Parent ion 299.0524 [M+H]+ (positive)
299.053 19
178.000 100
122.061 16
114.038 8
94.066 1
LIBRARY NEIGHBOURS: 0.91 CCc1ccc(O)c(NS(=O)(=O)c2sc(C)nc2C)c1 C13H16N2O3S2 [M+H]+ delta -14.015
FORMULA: C12H14N2O3S2
FRAGMENTS: 178.000 C5H8NO2S2+, 122.061 C7H8NO+, 114.038 C5H8NS+
SMILES: Cc1nc(C)c(S(=O)(=O)Nc2c(C)cccc2O)s1
NAME: N-(2-hydroxy-6-methylphenyl)-2,4-dimethyl-1,3-thiazole-5-sulfonamide
INSTRUMENT: Bruker timsTOF Pro 2
COLLISION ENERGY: 20 eV
CCS: 161.3
